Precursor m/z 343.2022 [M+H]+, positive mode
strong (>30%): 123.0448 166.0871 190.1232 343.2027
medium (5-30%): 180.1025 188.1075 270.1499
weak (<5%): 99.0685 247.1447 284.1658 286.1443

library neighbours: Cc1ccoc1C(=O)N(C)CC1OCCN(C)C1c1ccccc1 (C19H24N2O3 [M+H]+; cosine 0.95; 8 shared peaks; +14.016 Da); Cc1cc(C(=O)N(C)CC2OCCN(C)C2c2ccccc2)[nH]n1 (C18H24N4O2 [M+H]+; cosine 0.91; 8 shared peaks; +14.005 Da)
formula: C20H26N2O3
rdbe: 9
groups: amide, tertiary amine, benzene ring, morpholine, furan
smiles: c1cccc(C2C(CN(C)C(=O)c3ccc(CC)o3)OCCN2C)c1
instrument: Bruker timsTOF Pro 2
collision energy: 20 eV
ccs: 186.0
